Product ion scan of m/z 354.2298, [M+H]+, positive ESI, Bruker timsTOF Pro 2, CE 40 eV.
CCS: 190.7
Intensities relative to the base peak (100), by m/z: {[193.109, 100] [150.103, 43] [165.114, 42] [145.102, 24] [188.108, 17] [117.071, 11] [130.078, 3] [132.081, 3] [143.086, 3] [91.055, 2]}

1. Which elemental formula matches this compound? C20H27N5O
2. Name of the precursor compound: N-{[2-(dimethylamino)-6-methylpyrimidin-4-yl]methyl}-1-ethyl-1,2,3,4-tetrahydroisoquinoline-2-carboxamide
3. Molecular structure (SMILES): CCC1c2ccccc2CCN1C(=O)NCc1cc(C)nc(N(C)C)n1
